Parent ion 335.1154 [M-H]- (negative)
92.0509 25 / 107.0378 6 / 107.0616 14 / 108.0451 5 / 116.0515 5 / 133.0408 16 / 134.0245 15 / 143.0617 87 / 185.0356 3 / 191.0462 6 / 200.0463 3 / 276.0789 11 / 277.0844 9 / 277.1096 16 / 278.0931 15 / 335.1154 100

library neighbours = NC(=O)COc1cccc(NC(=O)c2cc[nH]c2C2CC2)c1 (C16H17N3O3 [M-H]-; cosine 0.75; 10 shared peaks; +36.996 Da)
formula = C18H16N4O3
rdbe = 13
smiles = c1(OCC(N)=O)cccc(NC(=O)c2cnn(-c3ccccc3)c2)c1
instrument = Bruker timsTOF Pro 2
collision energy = 20/40/60 eV combined
ccs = 188.0
